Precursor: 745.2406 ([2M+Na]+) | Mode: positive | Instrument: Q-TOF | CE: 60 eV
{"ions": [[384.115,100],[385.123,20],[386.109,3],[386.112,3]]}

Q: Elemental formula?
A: C18H20FN3O2S
